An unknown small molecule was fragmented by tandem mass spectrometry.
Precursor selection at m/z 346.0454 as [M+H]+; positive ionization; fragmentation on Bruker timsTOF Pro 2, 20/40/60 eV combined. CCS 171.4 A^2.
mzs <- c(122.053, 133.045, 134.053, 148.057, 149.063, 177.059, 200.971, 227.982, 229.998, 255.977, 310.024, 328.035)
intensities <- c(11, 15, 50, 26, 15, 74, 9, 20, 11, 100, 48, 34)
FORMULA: C14H17BrFNO3
GROUPS: amide, alcohol, benzene ring, aryl fluoride, aryl bromide
SMILES: CC(C)(O)C(O)C(=O)N1CCc2cc(Br)c(F)cc2C1
